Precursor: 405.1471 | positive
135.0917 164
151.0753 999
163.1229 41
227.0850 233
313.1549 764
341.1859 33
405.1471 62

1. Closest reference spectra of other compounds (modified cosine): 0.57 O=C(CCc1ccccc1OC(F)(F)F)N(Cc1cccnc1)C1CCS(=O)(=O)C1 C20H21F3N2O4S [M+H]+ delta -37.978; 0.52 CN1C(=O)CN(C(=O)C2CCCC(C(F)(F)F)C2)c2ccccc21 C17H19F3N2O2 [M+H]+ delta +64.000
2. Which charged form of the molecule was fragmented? [M+H]+
3. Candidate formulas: C13H18F6N6O2 (+0.7 ppm), C13H27ClF2N6S2 (+0.7 ppm), C20H24N2O5S (-1.9 ppm), C16H17F5N6O (+3.5 ppm); 81 CHNOPSFCl formulas within 5 ppm
4. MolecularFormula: C20H24N2O5S
5. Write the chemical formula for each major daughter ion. 313.1549 C18H21N2O3+, 227.0850 C10H15N2O2S+, 163.1229 C10H15N2+, 151.0753 C9H11O2+, 135.0917 C8H11N2+
6. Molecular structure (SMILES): COc1ccc(CC(=O)Nc2cc(N3CCCS3(=O)=O)ccc2C)cc1OC
7. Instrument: Orbitrap ID-X
8. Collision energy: 30% (normalized)
